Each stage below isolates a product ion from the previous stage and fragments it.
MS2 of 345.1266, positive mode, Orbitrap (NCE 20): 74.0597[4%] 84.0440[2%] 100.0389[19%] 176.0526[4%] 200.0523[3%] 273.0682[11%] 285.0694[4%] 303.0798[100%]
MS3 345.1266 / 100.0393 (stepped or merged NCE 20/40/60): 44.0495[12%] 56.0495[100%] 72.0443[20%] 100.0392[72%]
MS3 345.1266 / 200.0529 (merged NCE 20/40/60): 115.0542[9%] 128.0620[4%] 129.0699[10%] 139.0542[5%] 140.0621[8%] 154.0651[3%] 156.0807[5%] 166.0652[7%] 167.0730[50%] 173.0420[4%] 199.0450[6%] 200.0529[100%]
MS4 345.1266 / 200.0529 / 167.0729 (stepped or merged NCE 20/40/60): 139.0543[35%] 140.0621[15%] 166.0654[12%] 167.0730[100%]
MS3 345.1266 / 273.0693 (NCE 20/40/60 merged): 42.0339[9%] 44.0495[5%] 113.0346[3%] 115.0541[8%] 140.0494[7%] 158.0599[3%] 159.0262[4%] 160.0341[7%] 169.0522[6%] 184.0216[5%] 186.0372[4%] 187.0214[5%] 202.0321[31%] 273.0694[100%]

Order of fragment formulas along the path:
C18H21N2O3S+, minus C14H15NOS gives C4H6NO2+
C18H21N2O3S+, minus C6H11NO3 gives C12H10NS+, minus HS gives C12H9N+
C18H21N2O3S+, minus C4H8O gives C14H13N2O2S+
Ionized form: [M+H]+. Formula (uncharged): C18H20N2O3S. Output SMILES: CC(C)OCC1C(=O)N(c2cccc(-c3cccs3)c2)C(=O)N1C.
